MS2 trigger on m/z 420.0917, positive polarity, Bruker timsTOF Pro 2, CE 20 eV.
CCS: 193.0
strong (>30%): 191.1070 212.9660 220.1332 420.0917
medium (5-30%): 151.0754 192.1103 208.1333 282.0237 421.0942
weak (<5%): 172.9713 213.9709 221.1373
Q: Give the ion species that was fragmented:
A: [M+H]+
Q: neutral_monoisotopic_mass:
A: 419.0845
Q: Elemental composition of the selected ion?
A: C19H23BrN3O3+
Q: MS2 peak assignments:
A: 282.0237 C11H13BrN3O+, 220.1332 C13H18NO2+, 212.9660 C7H6BrN2O+, 208.1333 C12H18NO2+, 191.1070 C12H15O2+, 172.9713 C5H6BrN2+, 151.0754 C9H11O2+
Q: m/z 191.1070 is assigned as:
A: C12H15O2+
Q: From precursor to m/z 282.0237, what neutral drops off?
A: C8H10O2
Q: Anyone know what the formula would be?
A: C19H22BrN3O3
Q: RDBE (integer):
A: 10
Q: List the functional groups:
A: amide; methoxy; tertiary amine; benzene ring; pyridine; pyrrolidine; aryl bromide
Q: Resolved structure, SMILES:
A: COc1ccc(C2CCCN2CC(=O)Nc2ccc(Br)cn2)cc1OC
Q: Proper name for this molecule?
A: N-(5-bromopyridin-2-yl)-2-[2-(3,4-dimethoxyphenyl)pyrrolidin-1-yl]acetamide
